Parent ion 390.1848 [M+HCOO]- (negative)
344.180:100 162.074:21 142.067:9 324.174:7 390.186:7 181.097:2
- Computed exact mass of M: 345.1864
- Formulas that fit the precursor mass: C16H25F2N3O3 (+0.6 ppm), C14H27F4N3S (+1.2 ppm), C22H23N3O (+7.2 ppm); 39 CHNOPSFCl formulas within 10 ppm
- Formula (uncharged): C16H25F2N3O3
- Write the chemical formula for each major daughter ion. 344.180 C16H24F2N3O3-; 162.074 C7H10F2NO-; 142.067 C7H9FNO-
- Determine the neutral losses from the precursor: CH2O2 (formic acid from the adduct) to 344.180
- Double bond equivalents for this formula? 5
- Please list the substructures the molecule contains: amide, piperazine
- Structure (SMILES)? CC(=O)N1CCN(C(=O)CCNC(=O)C2CCC(F)(F)CC2)CC1
- Instrument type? Bruker timsTOF Pro 2
- Energy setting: 20 eV
- Collision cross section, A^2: 192.2
